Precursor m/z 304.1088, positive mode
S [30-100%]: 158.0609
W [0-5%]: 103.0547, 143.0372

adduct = [M+H]+
candidate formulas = C9H15FN7O2P (+2.1 ppm), C18H13N3O2 (+2.5 ppm), C16H18NO3P (-3.0 ppm), C8H19F2N5OS2 (+5.3 ppm); 44 CHNOPSFCl formulas within 10 ppm
formula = C18H13N3O2
rdbe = 14
smiles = COc1ccc2nc(C(=O)Nc3ccc(C#N)cc3)ccc2c1
instrument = Bruker timsTOF Pro 2
collision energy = 40 eV
ccs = 176.5
